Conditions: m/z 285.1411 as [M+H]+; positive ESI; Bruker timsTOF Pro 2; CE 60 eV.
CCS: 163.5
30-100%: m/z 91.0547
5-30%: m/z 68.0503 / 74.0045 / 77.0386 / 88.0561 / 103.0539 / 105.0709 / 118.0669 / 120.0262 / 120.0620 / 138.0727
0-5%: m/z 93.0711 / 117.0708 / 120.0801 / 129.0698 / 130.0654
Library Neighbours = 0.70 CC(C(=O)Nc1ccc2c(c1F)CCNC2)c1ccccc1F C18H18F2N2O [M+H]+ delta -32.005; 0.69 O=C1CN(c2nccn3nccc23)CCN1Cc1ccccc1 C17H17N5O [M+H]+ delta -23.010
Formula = C14H18F2N2O2
Fragments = 103.0539 C8H7+, 91.0547 C7H7+, 88.0561 C4H7FN+
Diagnostic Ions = 91.0547 = benzyl/tropylium, 77.0386 = phenyl
Smiles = NCC(C(=O)N1CCOCC(F)(F)C1)c1ccccc1
Name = 3-amino-1-(6,6-difluoro-1,4-oxazepan-4-yl)-2-phenylpropan-1-one
